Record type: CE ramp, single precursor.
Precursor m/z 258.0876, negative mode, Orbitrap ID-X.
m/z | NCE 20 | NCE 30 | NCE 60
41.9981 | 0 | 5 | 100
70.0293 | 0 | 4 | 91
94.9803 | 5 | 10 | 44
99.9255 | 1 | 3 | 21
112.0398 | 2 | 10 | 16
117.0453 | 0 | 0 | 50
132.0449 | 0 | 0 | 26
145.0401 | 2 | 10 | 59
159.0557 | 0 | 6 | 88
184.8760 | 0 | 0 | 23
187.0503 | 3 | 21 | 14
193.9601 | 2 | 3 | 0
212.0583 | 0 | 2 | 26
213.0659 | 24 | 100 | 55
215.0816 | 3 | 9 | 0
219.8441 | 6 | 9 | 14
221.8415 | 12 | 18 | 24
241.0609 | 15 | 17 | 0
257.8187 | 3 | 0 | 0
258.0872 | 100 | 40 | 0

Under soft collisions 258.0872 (C13H12N3O3-) leads; under hard collisions 41.9981 (CNO-) leads.
adduct: [M-H]-
fragments: 241.0609 C13H9N2O3-, 213.0659 C12H9N2O2-, 212.0583 C12H8N2O2-, 187.0503 C10H7N2O2-, 159.0557 C9H7N2O-, 145.0401 C8H5N2O-, 132.0449 C8H6NO-, 117.0453 C7H5N2-
formula: C13H13N3O3
name: Lenalidomide
smiles: Nc1cccc2c1CN(C1CCC(=O)NC1=O)C2=O
